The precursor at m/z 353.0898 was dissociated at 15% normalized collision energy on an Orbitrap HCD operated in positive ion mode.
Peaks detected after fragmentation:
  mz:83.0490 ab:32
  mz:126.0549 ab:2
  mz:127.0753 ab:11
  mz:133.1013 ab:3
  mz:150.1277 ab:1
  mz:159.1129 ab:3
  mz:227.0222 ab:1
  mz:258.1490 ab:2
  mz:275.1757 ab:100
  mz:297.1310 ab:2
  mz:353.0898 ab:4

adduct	[M+H]+
neutral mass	352.0826
formula	C16H17ClN2O5
